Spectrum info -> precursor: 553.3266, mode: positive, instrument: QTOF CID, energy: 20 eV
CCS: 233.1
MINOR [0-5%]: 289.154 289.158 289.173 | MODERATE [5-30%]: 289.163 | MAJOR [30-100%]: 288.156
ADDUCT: [2M+Na]+
FORMULA: C15H23NO3
FRAGMENTS: 288.156 C15H23NNaO3+
